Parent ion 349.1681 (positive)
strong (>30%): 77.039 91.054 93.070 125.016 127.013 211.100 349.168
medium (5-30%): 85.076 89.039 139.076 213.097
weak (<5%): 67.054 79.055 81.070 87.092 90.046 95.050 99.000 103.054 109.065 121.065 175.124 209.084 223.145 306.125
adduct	[M+H]+
candidate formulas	C11H27Cl2FN6O (+0.2 ppm), C10H27ClFN6O2P (+0.7 ppm), C19H25ClN2O2 (+1.1 ppm); 57 CHNOPSFCl formulas within 10 ppm
formula	C19H25ClN2O2
smiles	O=C(C1CC12CCOCC2)N1CCN(Cc2ccc(Cl)cc2)CC1
instrument	Bruker timsTOF Pro 2
collision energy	stepped 20/40/60 eV
ccs	183.2
